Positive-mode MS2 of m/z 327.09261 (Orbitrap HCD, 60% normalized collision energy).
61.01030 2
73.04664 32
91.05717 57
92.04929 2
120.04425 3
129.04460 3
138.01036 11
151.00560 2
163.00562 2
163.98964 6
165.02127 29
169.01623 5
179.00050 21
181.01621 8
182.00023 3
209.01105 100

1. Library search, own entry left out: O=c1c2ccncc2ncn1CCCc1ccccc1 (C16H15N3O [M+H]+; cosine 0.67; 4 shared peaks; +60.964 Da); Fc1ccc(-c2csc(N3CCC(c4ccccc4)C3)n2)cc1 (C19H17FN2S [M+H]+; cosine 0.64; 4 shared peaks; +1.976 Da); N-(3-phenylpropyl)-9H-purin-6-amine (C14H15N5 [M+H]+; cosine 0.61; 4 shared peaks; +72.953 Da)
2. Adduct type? [M+H]+
3. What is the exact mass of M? 326.0853
4. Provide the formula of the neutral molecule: C14H19ClN2O3Si
5. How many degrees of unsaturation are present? 7
6. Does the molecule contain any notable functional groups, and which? carboxylic acid; pyridine; aryl chloride
7. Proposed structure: C[Si](C)(C)CCOCn1ccc2c(Cl)c(C(=O)O)cnc21
